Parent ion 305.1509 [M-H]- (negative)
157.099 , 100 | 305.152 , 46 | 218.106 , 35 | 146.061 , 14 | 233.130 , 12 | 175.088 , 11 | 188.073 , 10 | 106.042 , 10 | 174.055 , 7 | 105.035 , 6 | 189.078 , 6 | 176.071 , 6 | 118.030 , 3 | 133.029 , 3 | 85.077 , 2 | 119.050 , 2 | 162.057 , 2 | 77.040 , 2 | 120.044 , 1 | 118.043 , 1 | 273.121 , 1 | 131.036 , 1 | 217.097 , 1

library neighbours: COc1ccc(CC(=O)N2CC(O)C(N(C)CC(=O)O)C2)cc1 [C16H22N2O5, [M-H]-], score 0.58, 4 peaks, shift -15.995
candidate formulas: C16H22N2O4 (+0.7 ppm), C16H28ClFS (-0.8 ppm), C7H21F3N8S (+6.5 ppm); 24 CHNOPSFCl formulas within 10 ppm
formula: C16H22N2O4
fragments: 218.106 C12H14N2O2-; 157.099 C7H13N2O2-; 146.061 C9H8NO-
smiles: COc1ccc(CC(=O)N2CCN(CCC(=O)O)CC2)cc1
instrument: Bruker timsTOF Pro 2
collision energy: 20/40/60 eV combined
ccs: 168.1
